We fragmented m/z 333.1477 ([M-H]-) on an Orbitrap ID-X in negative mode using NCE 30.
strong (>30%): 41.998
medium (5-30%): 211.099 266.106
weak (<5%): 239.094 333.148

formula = C18H18N6O
fragments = 211.099 C12H11N4-
smiles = C(Nc1nc(-c2cccnc2)nc2c1CCC2)c1nc(C2CC2)no1
